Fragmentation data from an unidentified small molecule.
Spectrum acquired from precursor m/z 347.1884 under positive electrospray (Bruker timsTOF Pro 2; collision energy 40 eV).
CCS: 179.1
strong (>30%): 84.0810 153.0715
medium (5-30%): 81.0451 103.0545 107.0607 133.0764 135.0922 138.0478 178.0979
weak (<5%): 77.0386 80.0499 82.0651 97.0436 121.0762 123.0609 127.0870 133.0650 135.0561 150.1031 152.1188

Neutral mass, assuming [M+H]+: 347.1884 - 1.0073 = 346.1811 Da.
Elemental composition C18H23FN4O2 (+1.8 ppm, RDBE 9), picked from 46 formulas within 10 ppm.
Major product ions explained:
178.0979 C9H12N3O+, loss of C9H12FNO
153.0715 C9H10FO+, loss of C9H14N4O
135.0922 C8H11N2+, loss of C10H13FN2O2
133.0764 C8H9N2+, loss of C10H15FN2O2
123.0609 C8H8F+, loss of C10H16N4O2
107.0607 C6H7N2+, loss of C12H17FN2O2
103.0545 C8H7+, loss of C10H17FN4O2
84.0810 C5H10N+, loss of C13H14FN3O2; tetrahydropyridinium (piperidine type)
81.0451 C4H5N2+, loss of C14H19FN2O2
Cleaved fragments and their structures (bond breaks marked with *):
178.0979 *C(=O)N1CCCCC1c1cn[nH]c1
153.0715 *C(C)c1c(F)cccc1OC
135.0922 *CCCCC(*)c1cn[nH]c1
133.0764 *CCCCC(*)c1cn[nH]c1
It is N-[1-(2-fluoro-6-methoxyphenyl)ethyl]-2-(1H-pyrazol-4-yl)piperidine-1-carboxamide, C18H23FN4O2; SMILES string C1CCCC(c2cn[nH]c2)N1C(=O)NC(C)c1c(F)cccc1OC.
